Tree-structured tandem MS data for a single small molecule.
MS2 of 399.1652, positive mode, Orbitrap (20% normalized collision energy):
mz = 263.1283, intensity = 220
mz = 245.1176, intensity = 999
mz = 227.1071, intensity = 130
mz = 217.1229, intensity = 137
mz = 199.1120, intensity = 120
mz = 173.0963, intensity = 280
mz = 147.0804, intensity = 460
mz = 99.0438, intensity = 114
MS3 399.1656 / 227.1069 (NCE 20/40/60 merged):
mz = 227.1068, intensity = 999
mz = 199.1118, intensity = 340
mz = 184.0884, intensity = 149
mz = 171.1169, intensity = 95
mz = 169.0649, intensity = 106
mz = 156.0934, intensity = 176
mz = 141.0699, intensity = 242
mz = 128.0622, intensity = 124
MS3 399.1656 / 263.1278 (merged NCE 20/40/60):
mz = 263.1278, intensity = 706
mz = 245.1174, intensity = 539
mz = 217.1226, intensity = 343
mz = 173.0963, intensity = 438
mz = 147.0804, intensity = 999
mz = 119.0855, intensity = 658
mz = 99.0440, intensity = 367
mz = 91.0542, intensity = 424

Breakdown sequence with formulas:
C19H27O9+, minus C4H12O7 gives C15H15O2+
C19H27O9+, minus C4H8O5 gives C15H19O4+
Adduct	[M+H]+
Formula	C19H26O9
Class	Lipids and lipid-like molecules > Prenol lipids > Sesquiterpenoids
Smiles	C=C(COC(=O)C(O)C(O)CO)C12OC1C1(C)C(=CC2=O)C(O)C(O)CC1C
